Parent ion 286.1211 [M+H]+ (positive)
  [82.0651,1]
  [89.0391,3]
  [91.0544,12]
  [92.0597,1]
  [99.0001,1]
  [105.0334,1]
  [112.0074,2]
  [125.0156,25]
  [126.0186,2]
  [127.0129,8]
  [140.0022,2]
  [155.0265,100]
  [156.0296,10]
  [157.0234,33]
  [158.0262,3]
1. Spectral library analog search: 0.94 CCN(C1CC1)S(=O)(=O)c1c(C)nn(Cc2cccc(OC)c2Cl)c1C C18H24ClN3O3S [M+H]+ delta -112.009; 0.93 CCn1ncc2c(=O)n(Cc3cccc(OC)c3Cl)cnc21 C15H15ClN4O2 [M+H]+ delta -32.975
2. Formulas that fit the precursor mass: C11H21ClFNO4 (-1.7 ppm), C14H20ClNO3 (+2.3 ppm), C13H20NO4P (+2.9 ppm); 29 CHNOPSFCl formulas within 10 ppm
3. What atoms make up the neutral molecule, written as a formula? C14H20ClNO3
4. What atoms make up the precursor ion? C14H21ClNO3+
5. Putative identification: [(2S,4S)-1-[(2-chloro-5-methoxyphenyl)methyl]-4-methoxypyrrolidin-2-yl]methanol
6. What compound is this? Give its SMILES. COc1ccc(Cl)c(CN2CC(OC)CC2CO)c1
7. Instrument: Bruker timsTOF Pro 2
8. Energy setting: 40 eV
9. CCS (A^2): 160.9
